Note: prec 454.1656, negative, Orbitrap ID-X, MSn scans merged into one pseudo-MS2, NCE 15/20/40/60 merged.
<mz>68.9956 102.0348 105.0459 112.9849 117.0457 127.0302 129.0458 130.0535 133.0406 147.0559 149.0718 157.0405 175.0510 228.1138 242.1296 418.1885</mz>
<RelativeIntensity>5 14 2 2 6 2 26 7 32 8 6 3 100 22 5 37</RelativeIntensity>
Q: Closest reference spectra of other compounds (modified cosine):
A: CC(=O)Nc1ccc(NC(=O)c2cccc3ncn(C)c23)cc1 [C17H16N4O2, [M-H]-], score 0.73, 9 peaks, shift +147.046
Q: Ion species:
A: [M+Cl]-
Q: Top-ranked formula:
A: C23H25N5O3
Q: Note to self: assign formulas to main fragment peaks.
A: 418.1885 C23H24N5O3-, 228.1138 C13H14N3O-, 175.0510 C9H7N2O2-, 133.0406 C7H5N2O-, 129.0458 C8H5N2-
Q: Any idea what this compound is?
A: N-(4-ACETAMIDOPHENYL)-2-[3-(PIPERIDINE-1-CARBONYL)-1H-INDAZOL-1-YL]ACETAMIDE
Q: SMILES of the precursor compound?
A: CC(=O)Nc1ccc(NC(=O)Cn2nc(C(=O)N3CCCCC3)c3ccccc32)cc1
